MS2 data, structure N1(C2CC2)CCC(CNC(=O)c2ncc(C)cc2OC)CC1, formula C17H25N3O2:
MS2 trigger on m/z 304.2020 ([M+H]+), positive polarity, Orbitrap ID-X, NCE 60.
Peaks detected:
(138.1275 100); (92.0492 87); (122.0597 13); (110.0597 13); (65.0384 9);
(109.0882 7); (96.0805 6); (70.0649 5); (69.0696 5); (84.0805 4);
(94.0649 3); (98.0962 3); (68.0491 3); (136.1119 3); (67.0540 3)
